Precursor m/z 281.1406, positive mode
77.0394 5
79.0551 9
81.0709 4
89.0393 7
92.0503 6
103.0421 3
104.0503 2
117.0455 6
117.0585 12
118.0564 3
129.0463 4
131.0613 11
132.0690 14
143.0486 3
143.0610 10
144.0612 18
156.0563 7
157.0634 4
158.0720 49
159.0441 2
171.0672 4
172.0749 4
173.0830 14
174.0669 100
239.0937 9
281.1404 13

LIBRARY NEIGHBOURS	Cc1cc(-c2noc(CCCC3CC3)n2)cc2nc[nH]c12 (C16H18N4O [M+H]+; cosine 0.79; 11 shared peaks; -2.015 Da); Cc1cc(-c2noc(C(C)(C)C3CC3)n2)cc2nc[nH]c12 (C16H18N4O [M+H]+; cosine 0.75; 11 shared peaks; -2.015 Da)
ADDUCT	[M+H]+
CANDIDATE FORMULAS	C14H21N2O2P (-2.6 ppm), C16H16N4O (+3.3 ppm), C8H20N6O3S (+5.6 ppm), C13H26ClO2P (-9.2 ppm); 21 CHNOPSFCl formulas within 10 ppm
FORMULA	C16H16N4O
GROUPS	benzene ring; pyrazole
SMILES	Cn1nc2ccccc2c1-c1noc(CC23CC(C2)C3)n1
INSTRUMENT	Bruker timsTOF Pro 2
COLLISION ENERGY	40 eV
CCS	169.0
